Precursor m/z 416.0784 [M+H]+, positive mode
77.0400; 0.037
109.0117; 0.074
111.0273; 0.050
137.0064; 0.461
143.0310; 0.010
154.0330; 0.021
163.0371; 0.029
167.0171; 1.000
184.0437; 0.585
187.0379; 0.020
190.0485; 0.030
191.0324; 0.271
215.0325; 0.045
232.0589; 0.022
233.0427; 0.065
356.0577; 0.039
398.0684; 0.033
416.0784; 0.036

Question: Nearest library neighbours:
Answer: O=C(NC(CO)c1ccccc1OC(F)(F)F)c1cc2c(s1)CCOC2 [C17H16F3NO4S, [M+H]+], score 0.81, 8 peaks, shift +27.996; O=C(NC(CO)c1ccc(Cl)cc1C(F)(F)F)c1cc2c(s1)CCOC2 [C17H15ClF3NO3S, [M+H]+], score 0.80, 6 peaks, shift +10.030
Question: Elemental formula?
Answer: C18H16F3NO5S
Question: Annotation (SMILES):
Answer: O=C(O)CC(NC(=O)c1cc2c(s1)CCOC2)c1ccc(OC(F)(F)F)cc1
Question: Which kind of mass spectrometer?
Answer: Bruker timsTOF Pro 2
Question: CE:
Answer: 20/40/60 eV combined
Question: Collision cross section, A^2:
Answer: 196.8
